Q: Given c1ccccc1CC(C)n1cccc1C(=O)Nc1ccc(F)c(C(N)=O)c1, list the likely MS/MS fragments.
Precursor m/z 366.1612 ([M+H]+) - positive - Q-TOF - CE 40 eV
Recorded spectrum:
{91.0549, 100}, {119.0861, 12}, {68.0505, 7} = C4H6N+, {231.0575, 6} = C12H8FN2O2+, {164.0149, 6} = C8H3FNO2+, {186.1289, 5}, {94.0296, 5}, {138.0356, 5} = C7H5FNO+, {212.1078, 4}, {181.0417, 3} = C8H6FN2O2+
Collision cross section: 182.6
